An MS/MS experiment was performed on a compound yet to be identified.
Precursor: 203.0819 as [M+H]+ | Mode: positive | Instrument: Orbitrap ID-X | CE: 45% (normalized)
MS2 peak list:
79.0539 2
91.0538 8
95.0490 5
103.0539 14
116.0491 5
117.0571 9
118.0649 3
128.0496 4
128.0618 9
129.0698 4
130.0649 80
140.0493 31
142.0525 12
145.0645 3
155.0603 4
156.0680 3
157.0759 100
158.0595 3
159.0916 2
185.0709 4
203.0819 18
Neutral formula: C11H10N2O2. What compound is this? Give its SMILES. O=C(O)Cc1cn[nH]c1-c1ccccc1.
